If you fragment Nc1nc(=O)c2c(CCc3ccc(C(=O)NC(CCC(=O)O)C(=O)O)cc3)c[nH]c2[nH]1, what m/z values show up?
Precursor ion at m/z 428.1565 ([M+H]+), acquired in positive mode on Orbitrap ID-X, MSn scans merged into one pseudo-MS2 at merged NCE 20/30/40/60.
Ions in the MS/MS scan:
# LARGE (30-100%)
299.1145,163.0615
# MEDIUM (5-30%)
164.0693,146.0348,121.0396,119.0490,93.0447,91.0541,91.0290,66.0338,65.0385,64.0182
# SMALL (0-5%)
131.0491,122.0474,105.0698,43.0291
